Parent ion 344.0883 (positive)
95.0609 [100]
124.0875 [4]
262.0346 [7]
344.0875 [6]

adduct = [M+H]+
formula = C14H15F2N3O3S
smiles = CN(Cc1cnn(C)c1)C(=O)CS(=O)(=O)c1ccc(F)c(F)c1
name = 2-(3,4-difluorobenzenesulfonyl)-N-methyl-N-[(1-methyl-1H-pyrazol-4-yl)methyl]acetamide
instrument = Bruker timsTOF Pro 2
collision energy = 20/40/60 eV combined
ccs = 173.6
